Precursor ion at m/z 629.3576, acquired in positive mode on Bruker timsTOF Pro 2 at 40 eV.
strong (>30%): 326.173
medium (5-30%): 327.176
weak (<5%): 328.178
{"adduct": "[2M+Na]+", "formula": "C18H25NO3", "fragments": "326.173 C18H25NNaO3+"}
